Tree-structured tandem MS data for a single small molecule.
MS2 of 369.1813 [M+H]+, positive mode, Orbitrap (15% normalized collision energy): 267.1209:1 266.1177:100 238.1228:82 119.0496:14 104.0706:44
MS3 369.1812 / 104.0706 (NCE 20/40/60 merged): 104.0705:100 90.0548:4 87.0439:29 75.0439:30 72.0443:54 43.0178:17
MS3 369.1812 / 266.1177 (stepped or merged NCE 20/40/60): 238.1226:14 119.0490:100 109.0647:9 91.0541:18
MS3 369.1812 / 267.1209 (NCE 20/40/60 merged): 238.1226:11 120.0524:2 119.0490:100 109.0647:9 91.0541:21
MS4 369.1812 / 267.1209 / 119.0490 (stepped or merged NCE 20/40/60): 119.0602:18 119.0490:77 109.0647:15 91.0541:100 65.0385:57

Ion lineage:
C21H25N2O4+, minus C17H15NO2 gives C4H10NO2+
C21H25N2O4+, minus C4H9NO2 gives C17H16NO2+
Formula	C21H24N2O4
Class	Hybrid peptides
Smiles	c1cc(C)ccc1C(=O)NC(Cc1ccccc1)C(=O)NCCC(=O)OC
